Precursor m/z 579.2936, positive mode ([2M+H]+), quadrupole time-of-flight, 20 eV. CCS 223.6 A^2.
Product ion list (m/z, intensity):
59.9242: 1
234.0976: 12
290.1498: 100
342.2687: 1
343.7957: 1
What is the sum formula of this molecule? C15H19N3O3
